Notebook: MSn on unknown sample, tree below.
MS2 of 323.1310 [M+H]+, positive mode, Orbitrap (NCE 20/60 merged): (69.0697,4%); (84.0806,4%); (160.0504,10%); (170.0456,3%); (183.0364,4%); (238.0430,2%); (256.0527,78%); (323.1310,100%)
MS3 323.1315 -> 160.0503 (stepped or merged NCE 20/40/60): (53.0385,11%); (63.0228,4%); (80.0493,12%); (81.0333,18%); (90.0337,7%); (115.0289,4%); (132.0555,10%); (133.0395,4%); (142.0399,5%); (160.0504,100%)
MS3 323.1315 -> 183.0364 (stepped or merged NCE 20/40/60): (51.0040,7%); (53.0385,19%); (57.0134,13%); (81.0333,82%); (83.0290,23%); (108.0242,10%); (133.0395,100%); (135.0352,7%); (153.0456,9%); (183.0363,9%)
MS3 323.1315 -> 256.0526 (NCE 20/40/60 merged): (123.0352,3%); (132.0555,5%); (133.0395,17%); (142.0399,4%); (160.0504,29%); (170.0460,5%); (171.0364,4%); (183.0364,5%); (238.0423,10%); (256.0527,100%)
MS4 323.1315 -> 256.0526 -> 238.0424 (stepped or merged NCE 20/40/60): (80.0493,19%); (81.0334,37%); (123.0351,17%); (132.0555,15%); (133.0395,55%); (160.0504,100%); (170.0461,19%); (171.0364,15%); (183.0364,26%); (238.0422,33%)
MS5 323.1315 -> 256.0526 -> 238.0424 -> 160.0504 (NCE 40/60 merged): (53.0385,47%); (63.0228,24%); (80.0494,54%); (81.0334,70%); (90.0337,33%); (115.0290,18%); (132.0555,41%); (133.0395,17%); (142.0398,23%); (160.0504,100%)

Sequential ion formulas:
C15H17F2N4O2+ -(C7H11F2NO)-> C8H6N3O+
C15H17F2N4O2+ -(C2H10FN)-> C13H7FN3O2+ -(H2O)-> C13H5FN3O+
FORMULA: C15H16F2N4O2
SMILES: O=C(c1ncn(-c2ccc(OC(F)F)cc2)n1)N1CCCCC1
